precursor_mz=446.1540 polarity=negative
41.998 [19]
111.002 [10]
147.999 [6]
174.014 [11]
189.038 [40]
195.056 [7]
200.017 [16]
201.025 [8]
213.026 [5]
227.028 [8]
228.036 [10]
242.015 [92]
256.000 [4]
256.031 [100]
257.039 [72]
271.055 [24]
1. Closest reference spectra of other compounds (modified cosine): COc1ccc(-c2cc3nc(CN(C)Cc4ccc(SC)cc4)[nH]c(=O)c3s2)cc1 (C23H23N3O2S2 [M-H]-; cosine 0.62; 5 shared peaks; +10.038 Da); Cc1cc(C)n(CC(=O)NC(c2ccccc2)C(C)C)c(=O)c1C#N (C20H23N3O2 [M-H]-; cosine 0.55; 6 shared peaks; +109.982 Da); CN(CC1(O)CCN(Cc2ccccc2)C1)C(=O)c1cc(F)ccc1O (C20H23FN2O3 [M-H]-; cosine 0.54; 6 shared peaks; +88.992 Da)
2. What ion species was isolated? [M-H]-
3. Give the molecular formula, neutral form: C25H25N3O3S
4. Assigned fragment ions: 257.039 C13H9N2O2S-; 256.031 C13H8N2O2S-; 242.015 C12H6N2O2S-
5. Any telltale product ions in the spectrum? 41.998 = cyanate
6. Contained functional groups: amide, methoxy, benzene ring, thiophene, pyrimidine
7. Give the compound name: N-(2,6-diethylphenyl)-2-(5-(4-methoxyphenyl)-4-oxothieno[2,3-d]pyrimidin-3(4H)-yl)acetamide
8. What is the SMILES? CCc1cccc(CC)c1NC(=O)Cn1cnc2scc(-c3ccc(OC)cc3)c2c1=O
9. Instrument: Orbitrap ID-X
10. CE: NCE 60
